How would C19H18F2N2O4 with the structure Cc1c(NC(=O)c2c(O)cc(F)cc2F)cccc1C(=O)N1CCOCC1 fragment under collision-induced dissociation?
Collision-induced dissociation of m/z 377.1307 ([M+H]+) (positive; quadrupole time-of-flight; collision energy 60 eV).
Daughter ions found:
mz,intensity,formula
70.0291,10,C3H4NO+
77.0389,12,C6H5+
79.0545,21,
104.0497,3,C7H6N+
106.0656,100,C7H8N+
114.0555,6,C5H8NO2+
134.0606,61,C8H8NO+
157.0101,9,C7H3F2O2+
Collision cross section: 189.1
